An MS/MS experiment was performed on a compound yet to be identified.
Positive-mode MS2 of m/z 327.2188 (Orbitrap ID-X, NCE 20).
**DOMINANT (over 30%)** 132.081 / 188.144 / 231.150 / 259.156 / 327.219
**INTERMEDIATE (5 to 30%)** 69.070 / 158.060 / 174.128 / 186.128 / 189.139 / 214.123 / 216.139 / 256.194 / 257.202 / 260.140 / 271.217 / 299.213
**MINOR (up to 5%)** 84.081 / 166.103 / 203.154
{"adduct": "[M+H]+", "neutral_mass": "326.2107", "formula": "C19H26N4O", "groups": "amide, benzene ring", "smiles": "CCCCc1ccc(-n2nnc(C(=O)NC3CCCC3)c2C)cc1"}
